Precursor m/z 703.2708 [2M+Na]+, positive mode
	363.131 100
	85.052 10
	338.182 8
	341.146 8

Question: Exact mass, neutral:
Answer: 340.1423
Question: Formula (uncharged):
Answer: C19H20N2O4
Question: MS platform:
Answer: Bruker timsTOF Pro 2
Question: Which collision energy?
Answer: 40 eV
Question: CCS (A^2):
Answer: 262.2
